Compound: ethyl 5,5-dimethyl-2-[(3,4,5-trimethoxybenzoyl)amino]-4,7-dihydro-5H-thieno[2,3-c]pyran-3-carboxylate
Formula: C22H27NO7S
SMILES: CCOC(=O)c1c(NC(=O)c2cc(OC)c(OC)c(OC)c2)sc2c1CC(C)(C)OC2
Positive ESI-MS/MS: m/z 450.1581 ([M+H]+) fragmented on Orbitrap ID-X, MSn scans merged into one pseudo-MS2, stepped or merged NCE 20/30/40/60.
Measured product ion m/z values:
195.065 100 C10H11O4+
53.039 17 C4H5+
81.033 17
152.047 11 C8H8O3+
167.070 11 C9H11O3+
139.075 9 C8H11O2+
238.090 8 C12H16NO2S+
77.038 7 C6H5+
95.049 7
124.052 7 C7H8O2+
79.054 6
122.036 6 C7H6O2+
96.057 6
137.023 5
109.028 5
121.028 4 C7H5O2+
109.065 4 C7H9O+
151.039 4 C8H7O3+
185.081 4
107.013 3
